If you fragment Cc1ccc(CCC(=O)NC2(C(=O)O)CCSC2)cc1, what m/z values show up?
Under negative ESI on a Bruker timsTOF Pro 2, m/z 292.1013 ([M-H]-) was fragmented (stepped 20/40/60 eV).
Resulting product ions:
x:117.072 intensity:0.03 assignment:C9H9-; x:145.066 intensity:0.08 assignment:C10H9O-; x:161.097 intensity:0.09; x:202.124 intensity:1.00 assignment:C13H16NO-; x:248.112 intensity:0.03 assignment:C14H18NOS-; x:292.101 intensity:0.05 assignment:C15H18NO3S-
